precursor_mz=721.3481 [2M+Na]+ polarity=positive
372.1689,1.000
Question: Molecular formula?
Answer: C21H23N3O2
Question: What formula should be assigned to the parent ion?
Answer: C42H46N6NaO4+
Question: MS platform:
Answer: Bruker timsTOF Pro 2
Question: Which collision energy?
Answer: 40 eV
Question: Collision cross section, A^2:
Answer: 262.2
